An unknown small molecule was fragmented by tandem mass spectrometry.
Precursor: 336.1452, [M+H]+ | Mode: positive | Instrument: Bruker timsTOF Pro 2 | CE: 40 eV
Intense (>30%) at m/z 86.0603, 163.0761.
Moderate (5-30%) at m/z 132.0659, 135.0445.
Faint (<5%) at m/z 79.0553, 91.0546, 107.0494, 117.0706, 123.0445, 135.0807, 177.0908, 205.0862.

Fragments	163.0761 C10H11O2+; 135.0445 C8H7O2+; 132.0659 C5H10NO3+; 86.0603 C4H8NO+
Formula	C17H21NO6
Smiles	O=C(O)C1COCCN1C(=O)CCc1ccc2c(c1)OCCCO2
